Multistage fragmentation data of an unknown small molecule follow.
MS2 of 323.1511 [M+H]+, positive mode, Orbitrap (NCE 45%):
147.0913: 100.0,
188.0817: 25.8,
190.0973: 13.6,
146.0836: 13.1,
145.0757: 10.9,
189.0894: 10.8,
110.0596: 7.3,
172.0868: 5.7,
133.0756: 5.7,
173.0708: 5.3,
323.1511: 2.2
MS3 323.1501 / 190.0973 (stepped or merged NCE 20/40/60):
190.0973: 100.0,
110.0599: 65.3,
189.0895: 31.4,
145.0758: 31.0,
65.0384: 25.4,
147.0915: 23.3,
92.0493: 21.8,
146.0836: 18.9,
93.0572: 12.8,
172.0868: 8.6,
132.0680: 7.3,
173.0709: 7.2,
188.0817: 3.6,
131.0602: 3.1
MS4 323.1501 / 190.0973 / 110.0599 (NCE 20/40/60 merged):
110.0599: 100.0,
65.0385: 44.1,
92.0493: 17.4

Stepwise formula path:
C18H19N4O2+, minus C8H7NO gives C10H12N3O+
1. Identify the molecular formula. C18H18N4O2
2. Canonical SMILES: COc1ccccc1C=NNC(=O)c1c(C)nc2ccc(C)cn12
